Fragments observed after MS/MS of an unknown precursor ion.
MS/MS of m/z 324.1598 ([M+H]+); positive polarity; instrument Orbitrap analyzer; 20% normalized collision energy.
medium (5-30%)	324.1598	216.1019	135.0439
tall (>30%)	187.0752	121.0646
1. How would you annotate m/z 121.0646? C8H9O+
2. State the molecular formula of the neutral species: C20H21NO3
3. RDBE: 11
4. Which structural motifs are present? amide; methoxy; benzene ring; furan
5. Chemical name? N-(4-methoxybenzyl)-3,6,7-trimethyl-1-benzofuran-2-carboxamide
6. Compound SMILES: COc1ccc(CNC(=O)c2oc3c(C)c(C)ccc3c2C)cc1
